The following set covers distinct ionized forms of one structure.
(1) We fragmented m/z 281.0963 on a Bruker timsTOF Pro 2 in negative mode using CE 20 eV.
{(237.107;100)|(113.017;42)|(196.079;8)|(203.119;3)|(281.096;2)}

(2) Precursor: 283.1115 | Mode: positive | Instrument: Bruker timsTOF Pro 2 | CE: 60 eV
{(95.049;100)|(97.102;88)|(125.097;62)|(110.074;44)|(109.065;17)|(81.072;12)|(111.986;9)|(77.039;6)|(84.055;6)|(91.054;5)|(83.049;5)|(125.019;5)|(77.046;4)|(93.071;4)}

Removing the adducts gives 282.1036 from 281.0963 as [M-H]-, 282.1042 from 283.1115 as [M+H]+.
What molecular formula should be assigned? C13H18N2O3S
Write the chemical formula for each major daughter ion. from the [M+H]+ precursor, 125.097 C8H13O+, 110.074 C7H10O+, 109.065 C7H9O+, 97.102 C7H13+, 95.049 C6H7O+
Annotated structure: CC1(C)C(C(=O)NCc2nc(C(=O)O)cs2)C1(C)C
